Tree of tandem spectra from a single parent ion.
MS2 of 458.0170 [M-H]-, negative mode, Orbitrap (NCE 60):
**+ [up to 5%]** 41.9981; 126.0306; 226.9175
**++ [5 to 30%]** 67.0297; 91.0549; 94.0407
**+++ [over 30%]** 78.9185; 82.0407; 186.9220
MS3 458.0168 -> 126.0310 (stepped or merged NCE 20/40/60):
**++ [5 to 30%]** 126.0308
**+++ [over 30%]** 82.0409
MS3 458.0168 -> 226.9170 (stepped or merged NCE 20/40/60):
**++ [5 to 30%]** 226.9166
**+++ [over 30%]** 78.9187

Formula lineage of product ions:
C20H17BrN3O3S- -(C16H13BrOS)-> C4H4N3O2-
C20H17BrN3O3S- -(C12H13N3O2)-> C8H4BrOS-
Write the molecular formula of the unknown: C20H18BrN3O3S. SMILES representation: O=C(CSc1ccc(Br)cc1)Nc1cn(CCc2ccccc2)nc1C(=O)O.
